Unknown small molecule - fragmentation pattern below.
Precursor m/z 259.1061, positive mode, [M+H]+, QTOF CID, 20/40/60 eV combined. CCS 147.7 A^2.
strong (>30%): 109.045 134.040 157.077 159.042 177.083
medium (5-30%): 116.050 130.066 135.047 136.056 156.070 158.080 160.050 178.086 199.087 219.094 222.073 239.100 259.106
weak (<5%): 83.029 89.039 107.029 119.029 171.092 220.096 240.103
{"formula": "C12H13F3N2O", "smiles": "FC(F)(F)c1ccccc1CN1CC(N)CC1=O"}
